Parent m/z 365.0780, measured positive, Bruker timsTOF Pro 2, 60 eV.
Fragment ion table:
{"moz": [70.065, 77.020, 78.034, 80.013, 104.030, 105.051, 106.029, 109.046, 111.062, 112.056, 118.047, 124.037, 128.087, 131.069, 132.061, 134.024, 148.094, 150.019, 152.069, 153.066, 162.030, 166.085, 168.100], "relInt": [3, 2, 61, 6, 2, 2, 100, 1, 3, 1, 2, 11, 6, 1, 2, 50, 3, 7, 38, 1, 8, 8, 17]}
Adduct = [M+H]+
Formula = C14H15F3N2O4S
Groups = sulfonamide; benzene ring; piperidine; trifluoromethyl
Smiles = CC1C(C(F)(F)F)CCCN1S(=O)(=O)c1ccc2[nH]c(=O)oc2c1
